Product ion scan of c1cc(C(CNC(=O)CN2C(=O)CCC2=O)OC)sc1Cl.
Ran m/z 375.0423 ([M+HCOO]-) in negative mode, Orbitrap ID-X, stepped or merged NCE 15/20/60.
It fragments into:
m/z 329.0371 (I 94); m/z 293.0597 (I 23); m/z 261.0332 (I 4); m/z 155.0456 (I 2); m/z 122.0064 (I 18); m/z 98.0242 (I 35); m/z 44.9978 (I 100); m/z 41.9981 (I 3)
